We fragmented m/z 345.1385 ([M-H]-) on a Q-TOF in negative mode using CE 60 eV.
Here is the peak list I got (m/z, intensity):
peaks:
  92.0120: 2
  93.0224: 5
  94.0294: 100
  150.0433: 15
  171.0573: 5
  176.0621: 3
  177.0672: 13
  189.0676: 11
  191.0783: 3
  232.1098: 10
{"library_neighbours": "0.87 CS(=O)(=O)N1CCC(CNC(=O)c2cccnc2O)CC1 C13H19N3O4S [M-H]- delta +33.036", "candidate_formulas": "C14H26ClF3N2S (+0.1 ppm), C17H22N4O2S (-1.6 ppm), C16H26O6S (+2.2 ppm); 71 CHNOPSFCl formulas within 10 ppm", "formula": "C17H22N4O2S", "precursor_ion": "C17H21N4O2S-", "fragments": "232.1098 C12H14N3O2-; 189.0676 C10H9N2O2-; 177.0672 C9H9N2O2-; 150.0433 C7H6N2O2-; 94.0294 C5H4NO-", "smiles": "n1c(CN2CCC(CNC(=O)c3cccnc3O)CC2)csc1C"}
